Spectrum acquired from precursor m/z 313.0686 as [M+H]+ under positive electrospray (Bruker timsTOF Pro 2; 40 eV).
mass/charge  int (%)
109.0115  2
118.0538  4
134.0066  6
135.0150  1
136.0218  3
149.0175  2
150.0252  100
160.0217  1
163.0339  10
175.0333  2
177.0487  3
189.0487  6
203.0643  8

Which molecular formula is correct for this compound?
C13H16N2O3S2
Can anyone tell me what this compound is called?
N-(1,2-benzothiazol-3-yl)-2-(cyclopropylmethoxy)ethane-1-sulfonamide
Structure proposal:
C(COCC1CC1)S(=O)(=O)Nc1nsc2ccccc12
